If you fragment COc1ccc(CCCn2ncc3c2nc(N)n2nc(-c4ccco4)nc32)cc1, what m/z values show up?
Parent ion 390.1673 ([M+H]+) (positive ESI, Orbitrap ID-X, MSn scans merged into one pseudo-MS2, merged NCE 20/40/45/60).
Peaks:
121.065;100.0 [C8H9O+]  242.079;47.2 [C10H8N7O+]  78.046;44.0 [C6H6+]  91.054;37.2 [C7H7+]  134.046;23.1  65.039;18.7 [C5H5+]  390.168;17.2 [C20H20N7O2+]  254.079;13.5 [C11H8N7O+]  149.096;12.0 [C10H13O+]  77.039;11.1 [C6H5+]  161.057;11.0  95.049;11.0 [C6H7O+]  109.040;7.8  51.023;7.7 [C4H3+]  52.031;5.0  81.045;4.3
